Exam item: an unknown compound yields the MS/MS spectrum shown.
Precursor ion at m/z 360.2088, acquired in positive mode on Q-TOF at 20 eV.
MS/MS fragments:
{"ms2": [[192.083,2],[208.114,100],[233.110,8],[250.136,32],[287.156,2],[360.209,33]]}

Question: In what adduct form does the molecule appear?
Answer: [M+H]+
Question: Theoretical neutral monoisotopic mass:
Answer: 359.2009
Question: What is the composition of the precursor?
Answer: C20H27FN3O2+
Question: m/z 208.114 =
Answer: C12H15FNO+
Question: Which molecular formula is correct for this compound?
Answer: C20H26FN3O2
Question: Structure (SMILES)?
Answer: Cc1cc(C2CN(Cc3noc(C4CCCCC4)n3)CCO2)ccc1F
